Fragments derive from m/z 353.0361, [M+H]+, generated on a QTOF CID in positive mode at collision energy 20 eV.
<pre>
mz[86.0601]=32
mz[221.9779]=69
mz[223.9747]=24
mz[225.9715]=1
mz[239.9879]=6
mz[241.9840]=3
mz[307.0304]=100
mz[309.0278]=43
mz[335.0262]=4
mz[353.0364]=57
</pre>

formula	C15H13ClN2O4S
fragments	335.0262 C15H12ClN2O3S+, 307.0304 C14H12ClN2O2S+, 221.9779 C10H5ClNOS+, 86.0601 C4H8NO+
rdbe	10
groups	carboxylic acid, amide, benzene ring, morpholine, thiazole, aryl chloride
smiles	O=C(O)C1COCCN1C(=O)c1csc(-c2cccc(Cl)c2)n1
